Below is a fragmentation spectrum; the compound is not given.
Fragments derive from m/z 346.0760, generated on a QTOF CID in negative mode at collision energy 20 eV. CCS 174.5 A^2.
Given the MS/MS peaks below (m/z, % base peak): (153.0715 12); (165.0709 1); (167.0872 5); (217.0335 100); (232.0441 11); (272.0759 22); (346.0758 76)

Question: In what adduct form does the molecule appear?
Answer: [M-H]-
Question: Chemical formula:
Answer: C17H17NO5S
Question: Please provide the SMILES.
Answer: O=C(O)C1(NS(=O)(=O)c2ccccc2-c2ccccc2)CCOC1
